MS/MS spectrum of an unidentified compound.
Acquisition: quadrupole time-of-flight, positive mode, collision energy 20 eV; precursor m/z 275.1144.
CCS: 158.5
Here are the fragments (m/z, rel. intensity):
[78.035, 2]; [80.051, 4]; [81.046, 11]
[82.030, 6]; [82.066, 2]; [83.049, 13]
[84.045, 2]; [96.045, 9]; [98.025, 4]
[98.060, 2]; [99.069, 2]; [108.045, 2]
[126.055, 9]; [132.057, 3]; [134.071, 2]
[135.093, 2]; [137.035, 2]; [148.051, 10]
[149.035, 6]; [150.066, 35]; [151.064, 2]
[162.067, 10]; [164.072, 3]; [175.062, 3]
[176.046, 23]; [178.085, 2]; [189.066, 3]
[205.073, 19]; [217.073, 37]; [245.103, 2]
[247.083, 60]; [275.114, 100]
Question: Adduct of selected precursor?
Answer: [M+H]+
Question: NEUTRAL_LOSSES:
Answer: C2H4 (ethylene) to 247.083
Question: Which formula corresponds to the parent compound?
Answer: C13H14N4O3
Question: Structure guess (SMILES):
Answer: O=C(c1cc(Cn2cccn2)on1)N1CCC12COC2
